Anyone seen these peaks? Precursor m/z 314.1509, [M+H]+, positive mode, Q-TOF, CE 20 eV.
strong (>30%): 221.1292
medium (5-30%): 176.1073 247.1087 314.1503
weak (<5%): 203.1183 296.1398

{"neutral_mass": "313.1426", "precursor_ion": "C17H20N3O3+", "neutral_losses": "H2O (water) to 296.1398", "formula": "C17H19N3O3", "groups": "amide; lactam; methoxy; benzene ring", "smiles": "c1(OC)ccccc1N1CCCC(NC(=O)c2ccc[nH]2)C1=O"}
